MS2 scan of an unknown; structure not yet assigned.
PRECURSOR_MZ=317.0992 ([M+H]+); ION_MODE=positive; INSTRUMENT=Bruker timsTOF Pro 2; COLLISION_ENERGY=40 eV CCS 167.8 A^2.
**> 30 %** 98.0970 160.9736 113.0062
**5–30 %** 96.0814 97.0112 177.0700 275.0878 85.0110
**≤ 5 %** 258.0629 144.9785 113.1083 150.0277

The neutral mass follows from [M+H]+ as 317.0992 - 1.0073 = 316.0919 Da.
There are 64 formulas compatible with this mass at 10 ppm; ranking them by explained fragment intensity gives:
C11H14F2N6OS +0.4 ppm, 100%
C13H20N2O3S2 +1.2 ppm, 100%
C10H16ClF3N4O2 +1.7 ppm, 100%
Candidate C13H20N2O3S2 preferred (+1.2 ppm, RDBE 5); candidates such as C11H14F2N6OS achieve the same coverage only with more heteroatom kinds.
With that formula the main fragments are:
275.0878 C11H19N2O2S2+, loss of ketene (C2H2O)
177.0700 C6H13N2O2S+, loss of C7H8OS
160.9736 C5H5O2S2+, loss of C8H16N2O
98.0970 C6H12N+, loss of C7H9NO3S2
97.0112 C5H5S+, loss of C8H16N2O3S
96.0814 C6H10N+, loss of C7H11NO3S2
85.0110 C4H5S+, loss of C9H16N2O3S
Possible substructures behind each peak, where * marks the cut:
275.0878 *N1CCC(CNS(=O)(=O)c2ccc(C)s2)CC1
177.0700 *N1CCC(CNS(*)(=O)=O)CC1
160.9736 *S(=O)(=O)c1ccc(C)s1
98.0970 *CC1CCN(*)CC1
The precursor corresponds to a C13H20N2O3S2 species with structure CC(=O)N1CCC(CNS(=O)(=O)c2ccc(C)s2)CC1.
